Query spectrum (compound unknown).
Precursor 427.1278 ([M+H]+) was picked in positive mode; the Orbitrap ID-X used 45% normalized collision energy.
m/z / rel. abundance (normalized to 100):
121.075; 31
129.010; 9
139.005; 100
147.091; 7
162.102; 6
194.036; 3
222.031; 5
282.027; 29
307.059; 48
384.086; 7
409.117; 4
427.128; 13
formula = C20H19ClN6O3
groups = amide, aniline nitrogen, benzene ring, pyridine, piperazine, aryl chloride
smiles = Cn1c(=O)c(C(=O)N2CCN(c3ccccn3)CC2)nn(-c2ccc(Cl)cc2)c1=O
